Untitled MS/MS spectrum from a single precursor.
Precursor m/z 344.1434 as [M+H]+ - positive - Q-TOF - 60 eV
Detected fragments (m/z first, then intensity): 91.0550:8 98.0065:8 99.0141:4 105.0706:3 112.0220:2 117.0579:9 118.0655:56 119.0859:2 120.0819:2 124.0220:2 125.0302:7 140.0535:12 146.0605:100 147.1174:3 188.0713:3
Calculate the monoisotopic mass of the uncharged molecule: 343.1354. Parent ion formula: C18H22N3O2S+. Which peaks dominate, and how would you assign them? 146.0605 C9H8NO+; 140.0535 C7H10NS+; 118.0655 C8H8N+; 117.0579 C8H7N+; 91.0550 C7H7+. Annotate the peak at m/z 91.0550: C7H7+. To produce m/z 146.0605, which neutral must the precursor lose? C9H14N2OS. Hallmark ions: 91.0550 = benzyl/tropylium. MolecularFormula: C18H21N3O2S. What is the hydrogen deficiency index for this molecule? 10. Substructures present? amide, benzene ring, thiazole. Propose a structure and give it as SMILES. CCC(C)(NC(=O)c1ccc2c(c1)CCN2C(C)=O)c1nccs1.
